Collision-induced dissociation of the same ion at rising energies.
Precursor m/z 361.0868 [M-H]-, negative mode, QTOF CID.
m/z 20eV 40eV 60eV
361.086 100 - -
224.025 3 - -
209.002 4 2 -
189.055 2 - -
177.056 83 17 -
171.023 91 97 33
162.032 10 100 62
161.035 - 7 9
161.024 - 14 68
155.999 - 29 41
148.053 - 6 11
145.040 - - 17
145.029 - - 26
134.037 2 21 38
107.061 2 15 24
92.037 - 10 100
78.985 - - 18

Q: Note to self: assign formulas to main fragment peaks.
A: 177.056 C10H9O3-, 171.023 C6H7N2O2S-, 148.053 C9H8O2-, 145.040 C8H5N2O-, 145.029 C9H5O2-, 134.037 C8H6O2-, 107.061 C6H7N2-, 78.985 CH3O2S-
Q: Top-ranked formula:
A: C17H18N2O5S
Q: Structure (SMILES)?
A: COc1ccc2c(c1)CC(C(=O)Nc1cc(S(C)(=O)=O)ccn1)CO2
